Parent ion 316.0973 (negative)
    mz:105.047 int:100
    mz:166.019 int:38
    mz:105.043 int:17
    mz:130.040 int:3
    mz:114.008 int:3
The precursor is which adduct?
[M-H]-
Monoisotopic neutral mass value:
317.1043
Formula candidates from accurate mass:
C15H16ClN5O (+0.8 ppm), C13H12FN7O2 (+2.9 ppm), C12H22ClF2NO2S (+5.7 ppm), C11H24ClNO5S (-5.7 ppm); 56 CHNOPSFCl formulas within 10 ppm
Molecular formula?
C15H16ClN5O
Peak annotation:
166.019 C7H5ClN3-; 130.040 C7H4N3-
Top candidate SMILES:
COC1CC(c2ncc[nH]2)N(c2ncc(Cl)c(C)c2C#N)C1
Can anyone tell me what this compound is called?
5-chloro-2-[(4R)-2-(1H-imidazol-2-yl)-4-methoxypyrrolidin-1-yl]-4-methylpyridine-3-carbonitrile
Instrument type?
Bruker timsTOF Pro 2
CE:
60 eV
Collision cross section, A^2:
172.9
